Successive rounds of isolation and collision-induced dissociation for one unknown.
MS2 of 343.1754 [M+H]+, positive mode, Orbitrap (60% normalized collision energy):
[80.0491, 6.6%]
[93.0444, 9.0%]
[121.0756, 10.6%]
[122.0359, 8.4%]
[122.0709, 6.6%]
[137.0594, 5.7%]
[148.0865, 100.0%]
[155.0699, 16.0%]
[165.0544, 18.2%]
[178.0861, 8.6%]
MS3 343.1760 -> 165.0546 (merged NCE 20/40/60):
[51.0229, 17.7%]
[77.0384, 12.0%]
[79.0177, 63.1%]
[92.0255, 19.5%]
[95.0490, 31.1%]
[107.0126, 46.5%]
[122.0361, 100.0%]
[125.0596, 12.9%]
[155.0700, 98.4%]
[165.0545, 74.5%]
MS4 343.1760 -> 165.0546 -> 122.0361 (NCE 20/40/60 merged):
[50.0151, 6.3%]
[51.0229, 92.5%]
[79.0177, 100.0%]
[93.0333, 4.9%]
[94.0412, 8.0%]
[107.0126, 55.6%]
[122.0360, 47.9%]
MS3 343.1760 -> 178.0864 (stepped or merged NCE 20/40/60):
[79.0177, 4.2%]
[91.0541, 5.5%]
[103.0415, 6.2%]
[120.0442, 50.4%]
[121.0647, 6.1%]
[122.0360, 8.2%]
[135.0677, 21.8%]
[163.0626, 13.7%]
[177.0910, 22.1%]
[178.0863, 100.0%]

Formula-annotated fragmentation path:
C18H23N4O3+ -(C9H14N4)-> C9H9O3+ -(C2H3O)-> C7H6O2+
C18H23N4O3+ -(C8H11N3O)-> C10H12NO2+
- Neutral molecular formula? C18H22N4O3
- Resolved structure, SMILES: O=C(c1cc(OC)cc(OC)c1)N(C)C1CN(c2ccc(C)nn2)C1
- Proper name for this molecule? 3,5-dimethoxy-N-methyl-N-[1-(6-methylpyridazin-3-yl)azetidin-3-yl]benzamide
